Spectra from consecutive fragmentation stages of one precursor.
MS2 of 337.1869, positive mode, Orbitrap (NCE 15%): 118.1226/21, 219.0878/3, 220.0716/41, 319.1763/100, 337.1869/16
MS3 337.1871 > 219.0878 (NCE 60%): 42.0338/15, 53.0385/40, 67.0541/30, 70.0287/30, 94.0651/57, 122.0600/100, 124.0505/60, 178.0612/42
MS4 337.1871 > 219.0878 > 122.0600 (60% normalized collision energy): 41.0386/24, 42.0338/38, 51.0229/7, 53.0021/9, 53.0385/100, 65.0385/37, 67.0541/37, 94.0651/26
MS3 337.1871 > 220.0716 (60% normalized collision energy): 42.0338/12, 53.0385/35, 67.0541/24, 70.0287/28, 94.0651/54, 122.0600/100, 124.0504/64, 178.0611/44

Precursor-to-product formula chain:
C16H25N4O4+ -(C6H14O2)-> C10H11N4O2+ -(C3H3N3O)-> C7H8NO+
C16H25N4O4+ -(C6H15NO)-> C10H10N3O3+
{"adduct": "[M+H]+", "formula": "C16H24N4O4", "smiles": "[nH]1c(=O)cc2[nH]c(C)c(CCC(=O)NC(CO)C(C)CC)c(=O)n12"}
